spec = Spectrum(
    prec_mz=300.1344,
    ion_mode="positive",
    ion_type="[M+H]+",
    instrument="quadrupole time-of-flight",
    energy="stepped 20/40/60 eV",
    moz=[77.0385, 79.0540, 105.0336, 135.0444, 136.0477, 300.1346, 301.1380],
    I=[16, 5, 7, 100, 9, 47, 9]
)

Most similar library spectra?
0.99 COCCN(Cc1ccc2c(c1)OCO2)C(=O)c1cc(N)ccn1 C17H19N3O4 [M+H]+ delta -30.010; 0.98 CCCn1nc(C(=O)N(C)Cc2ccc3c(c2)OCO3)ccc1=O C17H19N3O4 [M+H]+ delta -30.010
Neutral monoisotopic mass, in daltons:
299.1270
Which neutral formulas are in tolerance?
C16H17N3O3 (+0.4 ppm), C11H20F3N3OS (-2.7 ppm), C15H22ClNO3 (-5.7 ppm), C16H20ClF2N (+6.3 ppm), C12H23ClFNO4 (-9.5 ppm); 31 CHNOPSFCl formulas within 10 ppm
State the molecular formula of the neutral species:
C16H17N3O3
What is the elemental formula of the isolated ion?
C16H18N3O3+
Which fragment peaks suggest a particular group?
135.0444 = methylenedioxybenzyl or methoxybenzoyl; 77.0385 = phenyl
Structure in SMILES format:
c1cc2c(cc1Cc1noc(C34CCN(CC3)C4)n1)OCO2
